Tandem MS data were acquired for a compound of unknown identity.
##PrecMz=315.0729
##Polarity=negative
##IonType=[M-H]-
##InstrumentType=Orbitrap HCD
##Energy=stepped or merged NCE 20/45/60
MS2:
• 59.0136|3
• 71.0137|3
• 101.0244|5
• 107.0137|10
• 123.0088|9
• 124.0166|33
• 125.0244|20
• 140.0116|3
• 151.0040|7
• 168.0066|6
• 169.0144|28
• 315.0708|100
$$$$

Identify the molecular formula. C13H16O9. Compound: Ginnalin C. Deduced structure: O=C(OC1COC(CO)C(O)C1O)c1cc(O)c(O)c(O)c1. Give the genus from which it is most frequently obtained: Acer.
